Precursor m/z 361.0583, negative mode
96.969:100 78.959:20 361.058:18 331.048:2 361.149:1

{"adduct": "[M-H]-", "candidate_formulas": "C16H12F2N4O2S (+1.9 ppm), C16H15N2O6P (-3.3 ppm), C13H16ClF5N2S (+3.6 ppm), C16H15FN4OS2 (-4.3 ppm); 72 CHNOPSFCl formulas within 5 ppm", "formula": "C16H15N2O6P", "smiles": "O=C1NC(c2ccccc2)(c2ccccc2)C(=O)N1COP(=O)(O)O", "name": "Fosphenytoin", "instrument": "Orbitrap ID-X", "collision_energy": "NCE 15"}
